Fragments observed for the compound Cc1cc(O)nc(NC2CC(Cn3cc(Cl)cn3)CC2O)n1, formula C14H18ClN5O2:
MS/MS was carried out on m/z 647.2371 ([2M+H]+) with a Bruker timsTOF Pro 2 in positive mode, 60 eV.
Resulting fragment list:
dominant (30-100%) | 306.1114
intermediate (5-30%) | 79.0551, 204.1176, 204.1128, 126.0705, 127.0610
CCS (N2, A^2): 256.8
